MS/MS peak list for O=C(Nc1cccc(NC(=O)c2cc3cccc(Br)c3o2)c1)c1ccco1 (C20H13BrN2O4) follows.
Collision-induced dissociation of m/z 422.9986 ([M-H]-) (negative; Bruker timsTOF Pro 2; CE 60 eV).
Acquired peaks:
# tall
78.919 [Br-]
# medium
159.019 [C8H3N2O2-] 194.945 [C8H4BrO-]
